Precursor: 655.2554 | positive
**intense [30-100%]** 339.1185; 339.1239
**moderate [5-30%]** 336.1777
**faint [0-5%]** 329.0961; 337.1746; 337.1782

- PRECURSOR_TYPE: [2M+Na]+
- State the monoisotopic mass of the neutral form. 316.1336
- Which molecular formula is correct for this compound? C16H17FN4O2
- Which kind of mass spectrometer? Bruker timsTOF Pro 2
- Collision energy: 20 eV
- Collision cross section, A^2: 251.7
